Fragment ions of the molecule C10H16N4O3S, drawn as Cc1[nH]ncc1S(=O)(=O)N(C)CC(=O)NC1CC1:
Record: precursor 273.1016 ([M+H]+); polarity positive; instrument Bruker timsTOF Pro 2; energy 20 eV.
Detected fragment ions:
190.049 5
188.049 100 C6H10N3O2S+
176.113 3
169.035 3
147.003 2
145.007 94 C4H5N2O2S+
129.102 5 C6H13N2O+
113.062 2
84.079 3
